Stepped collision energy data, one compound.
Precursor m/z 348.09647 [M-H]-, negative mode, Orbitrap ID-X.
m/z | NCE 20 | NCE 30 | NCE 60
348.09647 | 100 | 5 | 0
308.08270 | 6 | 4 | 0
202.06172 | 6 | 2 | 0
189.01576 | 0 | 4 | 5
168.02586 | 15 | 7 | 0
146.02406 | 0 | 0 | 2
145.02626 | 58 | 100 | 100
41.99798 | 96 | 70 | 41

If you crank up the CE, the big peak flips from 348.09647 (C17H13F3N3O2-) to 145.02626 (C7H4F3-).
1. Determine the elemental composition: C17H14F3N3O2
2. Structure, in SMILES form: c1cccc(C(F)(F)F)c1C(=O)NCc1ccc(-c2ccnn2C)o1
